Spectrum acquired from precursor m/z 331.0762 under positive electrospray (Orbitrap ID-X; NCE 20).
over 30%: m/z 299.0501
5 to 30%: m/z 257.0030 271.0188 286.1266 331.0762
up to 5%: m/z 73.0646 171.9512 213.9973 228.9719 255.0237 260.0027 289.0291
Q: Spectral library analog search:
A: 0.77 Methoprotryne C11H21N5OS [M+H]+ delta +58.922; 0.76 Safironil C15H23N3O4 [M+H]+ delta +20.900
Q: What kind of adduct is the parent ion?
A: [M+H]+
Q: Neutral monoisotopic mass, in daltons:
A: 330.0691
Q: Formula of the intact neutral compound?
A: C12H19BrN4O2
Q: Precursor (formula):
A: C12H20BrN4O2+
Q: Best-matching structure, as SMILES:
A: COCCCNC(=O)c1nc(NC(C)C)ncc1Br
